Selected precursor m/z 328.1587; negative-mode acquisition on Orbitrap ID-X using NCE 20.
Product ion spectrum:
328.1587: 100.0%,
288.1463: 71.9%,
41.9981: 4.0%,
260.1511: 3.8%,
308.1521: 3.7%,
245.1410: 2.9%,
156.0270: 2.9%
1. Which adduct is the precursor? [M-H]-
2. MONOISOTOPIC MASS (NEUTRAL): 329.1663
3. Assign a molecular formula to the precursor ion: C14H20F2N5O2-
4. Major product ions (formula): 288.1463 C14H18N5O2-; 260.1511 C13H18N5O-; 41.9981 CNO-
5. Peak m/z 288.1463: C14H18N5O2-
6. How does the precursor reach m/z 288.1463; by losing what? F2H2
7. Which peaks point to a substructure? 41.9981 = cyanate
8. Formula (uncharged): C14H21F2N5O2
9. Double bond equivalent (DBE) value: 6
10. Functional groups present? lactam, urea, piperazine, pyrazole
11. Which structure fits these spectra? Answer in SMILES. CC(C)Cn1ncc(NC(=O)N2CCNC(=O)C2C)c1C(F)F
